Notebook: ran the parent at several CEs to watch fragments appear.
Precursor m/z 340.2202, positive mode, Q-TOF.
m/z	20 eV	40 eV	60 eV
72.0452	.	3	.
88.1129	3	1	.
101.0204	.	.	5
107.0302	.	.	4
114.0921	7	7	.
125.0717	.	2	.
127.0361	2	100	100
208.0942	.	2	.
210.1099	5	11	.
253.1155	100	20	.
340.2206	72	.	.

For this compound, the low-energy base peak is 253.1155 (C13H15F2N2O+) and the high-energy base peak is 127.0361 (C7H5F2+).
Selected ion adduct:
[M+H]+
What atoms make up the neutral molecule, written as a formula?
C18H27F2N3O
Structure, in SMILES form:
C(C)CN(CC)C(=O)NC1CCN(Cc2ccc(F)c(F)c2)CC1
